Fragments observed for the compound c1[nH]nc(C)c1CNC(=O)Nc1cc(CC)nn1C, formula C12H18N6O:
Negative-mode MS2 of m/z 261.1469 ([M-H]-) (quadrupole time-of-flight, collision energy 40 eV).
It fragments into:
(109.065 100) (124.088 72) [C6H10N3-]
(122.071 8) [C6H8N3-] (95.062 3) [C5H7N2-]
(94.042 3) [C4H4N3-]
CCS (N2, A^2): 180.3
